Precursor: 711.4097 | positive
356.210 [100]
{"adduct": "[2M+H]+", "formula": "C19H25N5O2", "fragments": "356.210 C19H26N5O2+", "instrument": "Bruker timsTOF Pro 2", "collision_energy": "20 eV", "ccs": "270.6"}
